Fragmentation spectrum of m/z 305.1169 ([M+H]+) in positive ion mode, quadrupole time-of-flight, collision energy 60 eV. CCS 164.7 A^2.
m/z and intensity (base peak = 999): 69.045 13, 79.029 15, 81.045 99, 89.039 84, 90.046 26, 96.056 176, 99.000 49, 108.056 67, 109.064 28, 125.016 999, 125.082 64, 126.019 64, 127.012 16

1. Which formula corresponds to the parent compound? C15H17ClN4O
2. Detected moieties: amide; benzene ring; pyrimidine; aryl chloride
3. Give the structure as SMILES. CC(Cc1ccc(Cl)cc1)C(=O)NCc1nccc(N)n1
4. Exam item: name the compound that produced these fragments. N-[(4-aminopyrimidin-2-yl)methyl]-3-(4-chlorophenyl)-2-methylpropanamide
